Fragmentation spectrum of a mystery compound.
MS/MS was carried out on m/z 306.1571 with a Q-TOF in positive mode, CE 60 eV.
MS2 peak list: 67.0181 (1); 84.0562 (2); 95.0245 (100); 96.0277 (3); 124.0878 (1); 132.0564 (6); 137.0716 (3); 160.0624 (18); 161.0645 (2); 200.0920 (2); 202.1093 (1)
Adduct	[M+H]+
Formula	C14H19N5O3
Smiles	CC(C)n1ccc(C(=O)Nc2ccn(C(C)(C)C(=O)O)n2)n1
